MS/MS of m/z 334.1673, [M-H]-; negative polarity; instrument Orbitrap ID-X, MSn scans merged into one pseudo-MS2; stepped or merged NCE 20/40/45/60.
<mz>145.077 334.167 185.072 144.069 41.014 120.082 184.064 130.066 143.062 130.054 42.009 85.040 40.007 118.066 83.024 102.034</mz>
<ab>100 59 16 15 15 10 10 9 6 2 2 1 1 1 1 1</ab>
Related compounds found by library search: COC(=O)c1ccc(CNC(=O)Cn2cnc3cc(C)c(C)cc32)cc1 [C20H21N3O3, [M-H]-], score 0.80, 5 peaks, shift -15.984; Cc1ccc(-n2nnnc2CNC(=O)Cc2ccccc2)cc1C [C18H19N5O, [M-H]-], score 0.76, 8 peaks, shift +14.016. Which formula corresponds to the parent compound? C19H21N5O. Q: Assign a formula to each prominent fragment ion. 130.066 C9H8N-; 120.082 C8H10N-. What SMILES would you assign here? Cc1ccc(Nc2n[nH]nc2C(=O)N(C)Cc2ccccc2)cc1C.
